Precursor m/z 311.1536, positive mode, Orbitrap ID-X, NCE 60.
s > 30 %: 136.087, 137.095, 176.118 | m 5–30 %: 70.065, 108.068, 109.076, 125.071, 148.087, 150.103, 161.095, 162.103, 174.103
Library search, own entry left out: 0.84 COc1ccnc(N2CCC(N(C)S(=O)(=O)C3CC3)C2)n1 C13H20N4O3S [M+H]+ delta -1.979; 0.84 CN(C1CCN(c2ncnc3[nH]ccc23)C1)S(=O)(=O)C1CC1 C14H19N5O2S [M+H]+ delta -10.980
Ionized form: [M+H]+
What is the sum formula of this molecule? C14H22N4O2S
Candidate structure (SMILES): N1(c2nc(C)cc(C)n2)CCC(N(C)S(=O)(=O)C2CC2)C1
